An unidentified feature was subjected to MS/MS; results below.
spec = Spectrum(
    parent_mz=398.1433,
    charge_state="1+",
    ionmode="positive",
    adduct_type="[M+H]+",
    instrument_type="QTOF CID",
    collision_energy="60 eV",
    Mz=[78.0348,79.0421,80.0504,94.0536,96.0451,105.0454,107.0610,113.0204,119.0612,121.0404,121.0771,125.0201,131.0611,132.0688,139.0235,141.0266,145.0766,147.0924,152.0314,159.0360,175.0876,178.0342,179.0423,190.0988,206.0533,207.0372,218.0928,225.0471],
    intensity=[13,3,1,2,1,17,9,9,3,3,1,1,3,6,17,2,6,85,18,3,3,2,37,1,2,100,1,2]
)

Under [M+H]+, neutral M equals 398.1433 - 1.0073 = 397.1360 Da.
Note: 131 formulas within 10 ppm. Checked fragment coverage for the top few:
C17H18F3N5O3 -0.4 ppm, 100%
C15H23N7O2S2 +1.4 ppm, 100%
C18H22F2N3O3P -1.7 ppm, 100%
C19H22ClF2N3O2 -2.1 ppm, 100%
C20H17F2N5O2 +2.5 ppm, 100%
On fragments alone C20H17F2N5O2 and C17H18F3N5O3 are a draw. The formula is C20H17F2N5O2 (+2.5 ppm, RDBE 14).
Given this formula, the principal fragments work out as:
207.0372 C10H5F2N2O+, loss of C10H13N3O
179.0423 C9H5F2N2+, loss of C11H13N3O2
145.0766 C9H9N2+, loss of C11H9F2N3O2
113.0204 C6H3F2+, loss of C14H15N5O2
Explained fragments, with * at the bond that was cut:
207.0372 *C(=O)c1ccn(-c2c(F)cccc2F)n1
179.0423 *c1ccn(-c2c(F)cccc2F)n1
113.0204 *c1c(F)cccc1F
Match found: C20H17F2N5O2 / O=C(NC1CCCN(c2cccnc2)C1=O)c1ccn(-c2c(F)cccc2F)n1
